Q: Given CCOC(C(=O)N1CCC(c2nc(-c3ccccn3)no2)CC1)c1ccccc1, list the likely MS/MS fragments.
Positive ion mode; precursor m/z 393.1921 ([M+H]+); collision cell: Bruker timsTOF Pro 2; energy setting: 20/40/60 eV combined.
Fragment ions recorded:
peak_mz;norm. int.
347.1513;1000
319.1560;754
200.1081;335
393.1932;161
91.0549;104
172.1132;102
132.0460;71
105.0456;68
229.1096;64
198.0921;63
146.0624;53
228.1032;53
208.0880;51
120.0567;39
82.0658;37
118.0663;35
131.0536;30
78.0352;29
98.0607;28
236.0828;24
